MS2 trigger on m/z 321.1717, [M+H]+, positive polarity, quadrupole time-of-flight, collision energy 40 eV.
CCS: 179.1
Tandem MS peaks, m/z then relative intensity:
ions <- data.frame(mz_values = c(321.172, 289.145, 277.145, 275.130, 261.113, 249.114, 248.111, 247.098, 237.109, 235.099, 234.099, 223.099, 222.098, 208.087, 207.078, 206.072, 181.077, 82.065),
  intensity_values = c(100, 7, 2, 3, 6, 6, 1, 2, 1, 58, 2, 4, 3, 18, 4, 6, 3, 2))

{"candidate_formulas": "C19H20N4O (+2.2 ppm), C17H25N2O2P (-2.9 ppm), C9H18F2N10O (+3.5 ppm), C16H26F2O2S (+7.1 ppm), C13H25ClN4O3 (+9.1 ppm); 30 CHNOPSFCl formulas within 10 ppm", "formula": "C19H20N4O", "fragments": "289.145 C18H17N4+; 235.099 C14H11N4+; 208.087 C13H10N3+", "smiles": "COCC1CCN(c2nc(-c3cccnc3)nc3ccccc23)C1", "name": "4-[3-(methoxymethyl)pyrrolidin-1-yl]-2-(pyridin-3-yl)quinazoline"}
